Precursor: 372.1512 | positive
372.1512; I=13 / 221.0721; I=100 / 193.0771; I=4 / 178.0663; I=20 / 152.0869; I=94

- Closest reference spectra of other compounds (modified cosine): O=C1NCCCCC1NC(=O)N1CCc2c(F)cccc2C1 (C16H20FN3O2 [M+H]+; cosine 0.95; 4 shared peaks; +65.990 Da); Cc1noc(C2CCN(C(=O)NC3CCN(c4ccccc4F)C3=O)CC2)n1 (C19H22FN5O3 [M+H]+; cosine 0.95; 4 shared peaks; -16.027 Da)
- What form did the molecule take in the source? [M+H]+
- Which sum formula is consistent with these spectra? C20H19F2N3O2
- Functional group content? lactam; urea; benzene ring; aryl fluoride
- Structural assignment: O=C(NC1CCN(c2ccccc2F)C1=O)N1CCc2cc(F)ccc2C1
- MS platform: Orbitrap ID-X
- Energy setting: NCE 20%
